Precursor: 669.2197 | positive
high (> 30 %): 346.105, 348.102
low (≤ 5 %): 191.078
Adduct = [2M+Na]+
Formula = C14H18ClN5O2
Instrument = Bruker timsTOF Pro 2
Collision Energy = 40 eV
Ccs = 279.8
